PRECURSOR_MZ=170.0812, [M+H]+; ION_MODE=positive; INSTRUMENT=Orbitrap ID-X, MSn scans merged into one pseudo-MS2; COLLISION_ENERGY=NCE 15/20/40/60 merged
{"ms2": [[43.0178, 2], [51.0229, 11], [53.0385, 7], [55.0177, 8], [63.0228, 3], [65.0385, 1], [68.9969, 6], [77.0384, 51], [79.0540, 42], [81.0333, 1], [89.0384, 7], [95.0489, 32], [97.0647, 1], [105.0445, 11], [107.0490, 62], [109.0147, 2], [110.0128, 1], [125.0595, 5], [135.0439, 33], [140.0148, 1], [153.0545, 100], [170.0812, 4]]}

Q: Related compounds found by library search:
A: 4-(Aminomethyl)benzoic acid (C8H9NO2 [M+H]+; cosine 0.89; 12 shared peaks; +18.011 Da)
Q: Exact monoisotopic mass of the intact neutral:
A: 169.0739
Q: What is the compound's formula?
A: C8H11NO3
Q: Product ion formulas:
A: 153.0545 C8H9O3+; 135.0439 C8H7O2+; 125.0595 C7H9O2+; 107.0490 C7H7O+; 95.0489 C6H7O+; 89.0384 C7H5+; 79.0540 C6H7+; 77.0384 C6H5+
Q: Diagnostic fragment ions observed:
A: 107.0490 = hydroxybenzyl, 77.0384 = phenyl
Q: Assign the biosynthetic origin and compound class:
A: Alkaloids; Tyrosine alkaloids
Q: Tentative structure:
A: NCCc1cc(O)c(O)c(O)c1
Q: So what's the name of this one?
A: 5-Hydroxydopamine
Q: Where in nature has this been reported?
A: Vachellia rigidula
